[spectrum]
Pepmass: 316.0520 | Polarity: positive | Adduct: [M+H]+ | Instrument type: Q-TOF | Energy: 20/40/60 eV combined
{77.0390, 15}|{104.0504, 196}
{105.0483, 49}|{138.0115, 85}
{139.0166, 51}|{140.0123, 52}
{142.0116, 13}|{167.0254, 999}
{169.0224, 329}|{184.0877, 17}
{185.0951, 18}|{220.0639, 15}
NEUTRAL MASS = 315.0444
CANDIDATE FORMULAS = C12H14ClN3O3S (+0.9 ppm), C18H6FN3O2 (+1.0 ppm), C10H7F6N3O2 (+1.5 ppm), C15H7F2N3O3 (-2.6 ppm); 69 CHNOPSFCl formulas within 10 ppm
FORMULA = C12H14ClN3O3S
SMILES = COCC1(S(=O)(=O)Nc2ccc(Cl)c3cn[nH]c23)CC1
